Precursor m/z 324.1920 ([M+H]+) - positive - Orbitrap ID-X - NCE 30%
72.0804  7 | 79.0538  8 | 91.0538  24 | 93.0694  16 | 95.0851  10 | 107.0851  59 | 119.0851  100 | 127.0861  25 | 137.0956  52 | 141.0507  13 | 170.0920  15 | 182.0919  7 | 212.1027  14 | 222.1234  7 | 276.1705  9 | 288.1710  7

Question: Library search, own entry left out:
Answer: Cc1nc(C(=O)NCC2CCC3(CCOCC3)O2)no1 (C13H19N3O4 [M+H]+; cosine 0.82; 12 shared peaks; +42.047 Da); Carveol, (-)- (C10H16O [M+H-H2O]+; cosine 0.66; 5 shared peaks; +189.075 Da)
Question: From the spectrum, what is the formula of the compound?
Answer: C16H25N3O4
Question: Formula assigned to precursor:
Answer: C16H26N3O4+
Question: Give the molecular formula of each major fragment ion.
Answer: 137.0956 C9H13O+, 119.0851 C9H11+, 107.0851 C8H11+
Question: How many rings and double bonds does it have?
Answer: 6
Question: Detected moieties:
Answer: amide
Question: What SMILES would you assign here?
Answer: CC(C)(C)c1nnc(C(=O)NCC2CCC3(CCOCC3)O2)o1
